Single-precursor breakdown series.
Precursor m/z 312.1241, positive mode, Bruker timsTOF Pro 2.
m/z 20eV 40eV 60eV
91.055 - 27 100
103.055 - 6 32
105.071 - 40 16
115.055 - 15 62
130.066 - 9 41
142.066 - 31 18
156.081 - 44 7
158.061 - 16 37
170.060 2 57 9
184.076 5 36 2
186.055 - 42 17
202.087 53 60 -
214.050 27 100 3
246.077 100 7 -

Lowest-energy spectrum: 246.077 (C13H12NO4+) on top. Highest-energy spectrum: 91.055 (C7H7+) on top.
ADDUCT: [M+H]+
FRAGMENTS: 246.077 C13H12NO4+; 214.050 C12H8NO3+; 202.087 C12H12NO2+; 186.055 C11H8NO2+; 170.060 C11H8NO+; 158.061 C10H8NO+; 142.066 C10H8N+; 105.071 C8H9+
FORMULA: C18H17NO4
SMILES: COC(=O)c1ccc(N2C(=O)C3C4C=CC(C4)C3C2=O)c(C)c1
NAME: methyl 4-{3,5-dioxo-4-azatricyclo[5.2.1.0,2,6]dec-8-en-4-yl}-3-methylbenzoate
